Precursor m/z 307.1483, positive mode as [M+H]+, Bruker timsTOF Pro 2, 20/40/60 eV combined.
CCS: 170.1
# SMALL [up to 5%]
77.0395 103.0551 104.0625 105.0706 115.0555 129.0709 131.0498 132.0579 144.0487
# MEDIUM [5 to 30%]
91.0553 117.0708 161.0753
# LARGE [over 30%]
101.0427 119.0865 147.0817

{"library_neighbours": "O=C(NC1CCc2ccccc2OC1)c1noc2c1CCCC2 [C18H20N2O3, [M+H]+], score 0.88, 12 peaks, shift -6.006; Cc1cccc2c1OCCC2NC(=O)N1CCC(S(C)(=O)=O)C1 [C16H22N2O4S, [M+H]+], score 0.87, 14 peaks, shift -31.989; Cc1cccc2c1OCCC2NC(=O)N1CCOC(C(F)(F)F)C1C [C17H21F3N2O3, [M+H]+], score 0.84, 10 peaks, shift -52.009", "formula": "C16H22N2O2S", "precursor_ion": "C16H23N2O2S+", "rdbe": "7", "name": "1-[(4R)-8-methyl-3,4-dihydro-2H-1-benzopyran-4-yl]-3-[(thiolan-2-yl)methyl]urea", "smiles": "Cc1cccc2c1OCCC2NC(=O)NCC1CCCS1"}
